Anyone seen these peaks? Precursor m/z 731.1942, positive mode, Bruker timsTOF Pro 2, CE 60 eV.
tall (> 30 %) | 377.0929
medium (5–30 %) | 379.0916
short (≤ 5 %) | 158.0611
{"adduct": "[2M+Na]+", "formula": "C19H18N2O3S", "smiles": "Cc1[nH]c2ccccc2c1C(=O)N(C)C1CS(=O)(=O)c2ccccc21"}
